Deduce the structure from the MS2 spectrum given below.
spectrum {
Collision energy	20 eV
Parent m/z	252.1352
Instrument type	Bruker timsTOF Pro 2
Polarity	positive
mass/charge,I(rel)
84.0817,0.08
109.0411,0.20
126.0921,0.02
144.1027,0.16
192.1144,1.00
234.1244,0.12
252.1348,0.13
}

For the [M+H]+ case the neutral comes to 252.1352 - 1.0073 = 251.1279 Da.
A 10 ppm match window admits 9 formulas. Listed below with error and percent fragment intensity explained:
C9H18FN3O4 -0.8 ppm, 100%
C10H22NO4P -2.9 ppm, 100%
C12H17N3O3 +3.7 ppm, 100%
Tied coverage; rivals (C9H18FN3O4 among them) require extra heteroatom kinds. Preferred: C12H17N3O3, +3.7 ppm, RDBE 6.
Fragment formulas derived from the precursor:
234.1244 C12H16N3O2+, loss of water (H2O)
192.1144 C10H14N3O+, loss of acetic acid (C2H4O2)
144.1027 C7H14NO2+, loss of C5H4N2O
109.0411 C5H5N2O+, loss of C7H13NO2
84.0817 C5H10N+, loss of C7H8N2O3; tetrahydropyridinium (piperidine type)
Rough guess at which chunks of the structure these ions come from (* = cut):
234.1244 *C(=O)CC1CCCCN1C(=O)c1n[nH]cc1C
192.1144 *C1CCCCN1C(=O)c1n[nH]cc1C
144.1027 *N1CCCCC1CC(=O)O
109.0411 *C(=O)c1n[nH]cc1C
Assigned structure Cc1c[nH]nc1C(=O)N1CCCCC1CC(=O)O; molecular formula C12H17N3O3.
